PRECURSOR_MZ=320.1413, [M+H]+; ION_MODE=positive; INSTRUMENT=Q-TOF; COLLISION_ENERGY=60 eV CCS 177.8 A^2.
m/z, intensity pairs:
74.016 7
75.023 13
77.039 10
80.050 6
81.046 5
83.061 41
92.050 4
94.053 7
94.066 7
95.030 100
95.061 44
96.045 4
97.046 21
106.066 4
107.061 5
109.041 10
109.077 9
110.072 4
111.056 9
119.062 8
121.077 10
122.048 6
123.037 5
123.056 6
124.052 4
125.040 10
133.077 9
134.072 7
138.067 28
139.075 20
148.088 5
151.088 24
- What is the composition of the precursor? C16H19FN3O3+
- Calculated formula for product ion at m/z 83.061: C4H7N2+
- Formula: C16H18FN3O3
- functional_groups: amide; benzene ring; pyrazole; aryl fluoride
- Structural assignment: c1cc(C2OCCC2NC(=O)COc2ccc(F)cc2)n(C)n1
